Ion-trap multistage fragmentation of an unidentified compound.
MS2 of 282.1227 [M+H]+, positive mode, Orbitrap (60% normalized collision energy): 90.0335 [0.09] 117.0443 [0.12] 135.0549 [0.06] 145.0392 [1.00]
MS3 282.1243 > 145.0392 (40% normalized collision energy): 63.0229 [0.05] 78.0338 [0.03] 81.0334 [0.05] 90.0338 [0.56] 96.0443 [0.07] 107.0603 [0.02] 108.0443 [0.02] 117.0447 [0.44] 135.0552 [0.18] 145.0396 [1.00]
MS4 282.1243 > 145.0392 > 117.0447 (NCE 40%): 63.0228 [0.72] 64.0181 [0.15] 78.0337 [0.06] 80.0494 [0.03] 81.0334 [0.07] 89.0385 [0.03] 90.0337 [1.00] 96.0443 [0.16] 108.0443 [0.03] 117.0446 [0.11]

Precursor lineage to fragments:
C16H16N3O2+ -(C8H11NO)-> C8H5N2O+ -(CO)-> C7H5N2+
1. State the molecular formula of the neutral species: C16H15N3O2
2. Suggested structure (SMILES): COc1cc(C)ccc1NC(=O)c1cnn2ccccc12
